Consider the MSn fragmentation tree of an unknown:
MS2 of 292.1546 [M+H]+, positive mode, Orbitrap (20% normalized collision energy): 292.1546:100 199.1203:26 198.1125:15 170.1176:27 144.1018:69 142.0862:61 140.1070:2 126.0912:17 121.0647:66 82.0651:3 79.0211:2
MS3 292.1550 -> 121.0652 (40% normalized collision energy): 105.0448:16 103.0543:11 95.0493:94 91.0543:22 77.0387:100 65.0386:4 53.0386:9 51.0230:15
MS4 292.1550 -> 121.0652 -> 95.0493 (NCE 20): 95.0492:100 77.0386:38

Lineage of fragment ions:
C16H22NO4+ -(C8H13NO3)-> C8H9O+ -(C2H2)-> C6H7O+
Identify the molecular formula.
C16H21NO4
Q: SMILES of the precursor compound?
CC(Oc1ccccc1)C(=O)N1CCC(CC(=O)O)CC1
